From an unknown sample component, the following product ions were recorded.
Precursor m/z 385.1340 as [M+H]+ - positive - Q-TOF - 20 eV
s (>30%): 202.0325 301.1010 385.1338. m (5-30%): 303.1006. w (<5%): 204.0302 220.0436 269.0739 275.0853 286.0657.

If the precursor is [M+H]+, then M = 385.1340 - 1.0073 = 384.1267 Da.
Formula: C19H20N4O3S, +2.9 ppm, RDBE 12 (one of 133 candidates at 10 ppm).
Interpretation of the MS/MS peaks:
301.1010 C16H17N2O2S+, loss of C3H4N2O
269.0739 C15H13N2OS+, loss of C4H8N2O2
202.0325 C11H8NOS+, loss of C8H13N3O2
Name: 2-[(2R,4R)-1-(2-benzyl-1,3-thiazole-4-carbonyl)-4-methoxypyrrolidin-2-yl]-5-methyl-1,3,4-oxadiazole; Formula: C19H20N4O3S; SMILES: COC1CC(c2nnc(C)o2)N(C(=O)c2csc(Cc3ccccc3)n2)C1
